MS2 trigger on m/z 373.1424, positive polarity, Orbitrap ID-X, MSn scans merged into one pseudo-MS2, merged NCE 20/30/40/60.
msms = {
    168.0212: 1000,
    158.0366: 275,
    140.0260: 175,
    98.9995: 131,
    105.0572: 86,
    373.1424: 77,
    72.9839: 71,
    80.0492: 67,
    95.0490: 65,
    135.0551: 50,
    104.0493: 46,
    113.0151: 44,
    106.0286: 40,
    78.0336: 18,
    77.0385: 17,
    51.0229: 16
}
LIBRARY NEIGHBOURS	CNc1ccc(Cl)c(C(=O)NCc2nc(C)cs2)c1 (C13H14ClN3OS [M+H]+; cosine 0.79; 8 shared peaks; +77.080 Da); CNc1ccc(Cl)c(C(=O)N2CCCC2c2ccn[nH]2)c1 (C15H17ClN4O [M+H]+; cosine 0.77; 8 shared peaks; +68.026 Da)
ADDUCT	[M+H]+
NEUTRAL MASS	372.1353
FORMULA	C19H21ClN4O2
FRAGMENTS	168.0212 C8H7ClNO+; 140.0260 C7H7ClN+; 105.0572 C7H7N+; 95.0490 C6H7O+; 80.0492 C5H6N+
SMILES	CNc1ccc(Cl)c(C(=O)NC2CCN(C(=O)c3ccncc3)CC2)c1
